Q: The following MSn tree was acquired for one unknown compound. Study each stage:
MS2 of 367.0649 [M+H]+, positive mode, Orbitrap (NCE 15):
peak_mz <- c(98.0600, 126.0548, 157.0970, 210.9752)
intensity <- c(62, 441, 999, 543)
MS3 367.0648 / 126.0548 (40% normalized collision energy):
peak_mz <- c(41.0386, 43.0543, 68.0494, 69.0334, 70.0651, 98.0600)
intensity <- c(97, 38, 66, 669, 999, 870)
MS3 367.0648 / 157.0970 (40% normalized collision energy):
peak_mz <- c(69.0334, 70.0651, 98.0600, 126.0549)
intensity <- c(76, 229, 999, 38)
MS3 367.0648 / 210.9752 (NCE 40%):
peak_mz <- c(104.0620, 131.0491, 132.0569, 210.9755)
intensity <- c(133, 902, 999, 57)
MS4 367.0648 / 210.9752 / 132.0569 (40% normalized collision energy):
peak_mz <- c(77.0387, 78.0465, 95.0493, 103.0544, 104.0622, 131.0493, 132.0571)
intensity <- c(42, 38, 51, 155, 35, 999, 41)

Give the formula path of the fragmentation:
C16H20BrN2O3+, minus C10H12BrNO gives C6H8NO2+
C16H20BrN2O3+, minus C9H7BrO gives C7H13N2O2+
C16H20BrN2O3+, minus C7H12N2O2 gives C9H8BrO+, minus Br gives C9H8O+
Formula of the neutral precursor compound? C16H19BrN2O3. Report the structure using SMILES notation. CN(C(=O)CN1CCCC1=O)C1CCOc2ccc(Br)cc21.
